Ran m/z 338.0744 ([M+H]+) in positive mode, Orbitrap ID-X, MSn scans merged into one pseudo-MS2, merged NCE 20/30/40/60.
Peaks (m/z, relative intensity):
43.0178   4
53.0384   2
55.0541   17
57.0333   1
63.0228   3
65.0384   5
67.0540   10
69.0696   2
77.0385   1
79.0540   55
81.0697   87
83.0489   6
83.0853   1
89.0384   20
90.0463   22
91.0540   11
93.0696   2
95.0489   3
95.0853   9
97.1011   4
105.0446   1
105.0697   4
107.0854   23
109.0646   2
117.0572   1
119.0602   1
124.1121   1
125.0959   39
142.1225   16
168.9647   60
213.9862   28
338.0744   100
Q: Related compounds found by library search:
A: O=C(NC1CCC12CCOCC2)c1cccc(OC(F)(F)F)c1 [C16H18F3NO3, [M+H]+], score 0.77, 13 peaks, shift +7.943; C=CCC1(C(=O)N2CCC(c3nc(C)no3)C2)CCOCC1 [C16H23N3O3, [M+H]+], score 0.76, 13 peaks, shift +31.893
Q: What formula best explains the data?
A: C16H20BrNO2
Q: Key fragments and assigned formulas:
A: 213.9862 C8H9BrNO+, 168.9647 C7H6Br+, 125.0959 C8H13O+, 81.0697 C6H9+, 79.0540 C6H7+
Q: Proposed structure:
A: O=C(Cc1ccc(Br)cc1)NC1CCC12CCOCC2
